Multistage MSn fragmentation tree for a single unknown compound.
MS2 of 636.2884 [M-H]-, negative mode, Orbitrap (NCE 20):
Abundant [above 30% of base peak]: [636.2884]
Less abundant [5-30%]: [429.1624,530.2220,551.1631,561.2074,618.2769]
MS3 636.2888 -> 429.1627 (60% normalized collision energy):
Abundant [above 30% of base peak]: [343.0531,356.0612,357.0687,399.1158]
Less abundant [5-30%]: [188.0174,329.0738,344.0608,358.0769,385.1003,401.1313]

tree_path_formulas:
C38H42N3O4S- -(C12H17NO2)-> C26H25N2O2S-
Question: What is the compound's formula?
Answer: C38H43N3O4S
Question: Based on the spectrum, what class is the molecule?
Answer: Pyridines and derivatives / Phenylpyridines
Question: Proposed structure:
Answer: CCOc1ccc(-c2ccc(Cn3c(CC(C)(C)C(=O)O)c(SC(C)(C)C)c4cc(OCc5ccc(C)cn5)ccc43)cc2)cn1
Question: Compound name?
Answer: Fiboflapon
